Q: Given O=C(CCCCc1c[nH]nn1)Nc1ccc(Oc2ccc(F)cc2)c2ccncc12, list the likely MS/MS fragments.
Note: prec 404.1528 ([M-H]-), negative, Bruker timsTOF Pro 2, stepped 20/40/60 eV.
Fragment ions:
30-100%: m/z 150.067 [C7H8N3O-]; 158.049; 253.079 [C15H10FN2O-]; 404.153 [C22H19FN5O2-]
5-30%: m/z 129.045 [C8H5N2-]; 185.036 [C10H5N2O2-]
0-5%: m/z 94.040 [C4H4N3-]; 157.040 [C9H5N2O-]
